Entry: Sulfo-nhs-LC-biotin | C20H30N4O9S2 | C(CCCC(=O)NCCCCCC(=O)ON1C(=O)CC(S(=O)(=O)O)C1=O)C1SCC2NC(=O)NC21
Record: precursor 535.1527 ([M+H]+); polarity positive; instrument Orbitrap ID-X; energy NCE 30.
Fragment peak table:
|peak_mz|norm. int.|
|---:|---:|
|340.170|25|
|309.076|4|
|227.085|100|
|226.101|24|
|114.091|64|
